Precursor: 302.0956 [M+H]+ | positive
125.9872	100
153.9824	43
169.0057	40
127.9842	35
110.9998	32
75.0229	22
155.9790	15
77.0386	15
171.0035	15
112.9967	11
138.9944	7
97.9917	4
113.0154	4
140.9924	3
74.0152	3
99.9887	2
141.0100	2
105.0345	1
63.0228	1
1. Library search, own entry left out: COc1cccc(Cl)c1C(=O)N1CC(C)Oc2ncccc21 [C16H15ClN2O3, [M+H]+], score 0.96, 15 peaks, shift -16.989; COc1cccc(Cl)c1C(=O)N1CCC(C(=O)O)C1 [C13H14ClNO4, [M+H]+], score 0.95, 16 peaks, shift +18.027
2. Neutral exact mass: 301.0881
3. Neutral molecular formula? C14H17ClFNO3
4. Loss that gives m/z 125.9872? C8H15FNO2
5. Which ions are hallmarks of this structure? 77.0386 = phenyl
6. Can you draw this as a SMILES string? COc1cccc(Cl)c1C(=O)N1CCCC(F)(CO)C1
7. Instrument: Bruker timsTOF Pro 2
8. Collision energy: 60 eV
9. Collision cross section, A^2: 160.1
